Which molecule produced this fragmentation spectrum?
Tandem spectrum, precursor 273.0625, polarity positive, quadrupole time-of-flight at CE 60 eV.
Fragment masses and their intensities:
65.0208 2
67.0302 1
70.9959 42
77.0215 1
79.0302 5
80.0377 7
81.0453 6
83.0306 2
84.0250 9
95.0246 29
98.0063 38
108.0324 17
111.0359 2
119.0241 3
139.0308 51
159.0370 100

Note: [M+H]+ assumed; M = 273.0625 - 1.0073 = 272.0552 Da.
10 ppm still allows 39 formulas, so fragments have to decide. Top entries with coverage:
C7H11F3N4O2S -0.9 ppm, 99%
C10H10F2N4OS +3.3 ppm, 100%
C7H8F4N4O3 +7.2 ppm, 99%
Scoring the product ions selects C10H10F2N4OS (mass error +3.3 ppm, RDBE 7).
MS2 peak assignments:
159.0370 C6H5F2N2O+, loss of C4H6N2S
139.0308 C6H4FN2O+, loss of C4H7FN2S
108.0324 C5H4N2O+, loss of C5H7F2N2S
98.0063 C4H4NS+, loss of C6H7F2N3O
95.0246 C4H3N2O+, loss of C6H8F2N2S
Likely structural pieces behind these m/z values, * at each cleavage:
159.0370 *C(=O)c1ccn(CC(F)F)n1
108.0324 *Cn1ccc(C(*)=O)n1
98.0063 *Cc1cscn1
95.0246 *C(=O)c1ccn(*)n1
Identified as 1-(2,2-difluoroethyl)-N-[(1,3-thiazol-4-yl)methyl]-1H-pyrazole-3-carboxamide (C10H10F2N4OS); SMILES: O=C(NCc1cscn1)c1ccn(CC(F)F)n1
